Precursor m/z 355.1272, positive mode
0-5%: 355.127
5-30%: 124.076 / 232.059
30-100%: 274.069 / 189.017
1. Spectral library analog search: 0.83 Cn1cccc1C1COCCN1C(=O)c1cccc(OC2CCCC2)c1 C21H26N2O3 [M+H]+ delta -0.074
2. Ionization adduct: [M+H]+
3. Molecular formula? C17H17F3N2O3
4. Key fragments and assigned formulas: 274.069 C12H11F3NO3+, 232.059 C10H9F3NO2+, 189.017 C8H4F3O2+
5. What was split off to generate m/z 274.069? C5H7N
6. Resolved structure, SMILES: FC(F)(F)Oc1cccc(C(=O)N2CCOCC2c2cccn2C)c1
7. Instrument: Bruker timsTOF Pro 2
8. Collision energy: 20 eV
9. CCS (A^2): 178.1
